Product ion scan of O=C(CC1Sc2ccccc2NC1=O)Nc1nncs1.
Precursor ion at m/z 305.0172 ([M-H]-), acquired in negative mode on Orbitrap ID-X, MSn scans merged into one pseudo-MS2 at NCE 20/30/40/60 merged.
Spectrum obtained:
[41.0143,10] [57.9756,47](CNS-) [66.0097,59] [83.9913,19](C3H2NS-) [99.9974,55](C2H2N3S-) [124.0226,100](C6H6NS-)
[134.0069,88](C7H4NS-) [158.0069,11](C9H4NS-) [160.0225,60](C9H6NS-) [178.0330,22](C9H8NOS-) [204.0117,63](C10H6NO2S-) [305.0164,16](C12H9N4O2S2-)
